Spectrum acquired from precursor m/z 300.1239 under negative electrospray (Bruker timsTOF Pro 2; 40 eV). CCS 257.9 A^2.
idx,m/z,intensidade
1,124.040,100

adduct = [M-H]-
candidate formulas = C17H19NO4 (-0.8 ppm), C11H25Cl2N3O2 (-4.0 ppm), C10H16F5N5 (-4.7 ppm); 32 CHNOPSFCl formulas within 10 ppm
formula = C17H19NO4
precursor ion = C17H18NO4-
fragments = 124.040 C6H6NO2-
rdbe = 9
smiles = CCC(CNC(=O)c1coc(C)c1)(C(=O)O)c1ccccc1
